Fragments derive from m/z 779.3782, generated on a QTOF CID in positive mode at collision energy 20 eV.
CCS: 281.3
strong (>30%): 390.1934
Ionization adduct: [2M+H]+. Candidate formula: C22H23N5O2. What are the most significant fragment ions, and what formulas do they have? 390.1934 C22H24N5O2+.
